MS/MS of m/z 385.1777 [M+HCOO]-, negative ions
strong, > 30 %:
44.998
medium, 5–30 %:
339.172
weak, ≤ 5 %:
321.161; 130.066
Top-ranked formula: C20H24N2O3
Formula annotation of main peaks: 339.172 C20H23N2O3-, 321.161 C20H21N2O2-, 130.066 C9H8N-
Count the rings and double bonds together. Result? 10
Groups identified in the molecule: alcohol; urea; benzene ring
SMILES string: CC(C)Oc1ccccc1CNC(=O)NC1c2ccccc2CC1O
MS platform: Orbitrap ID-X
Energy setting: 15% (normalized)
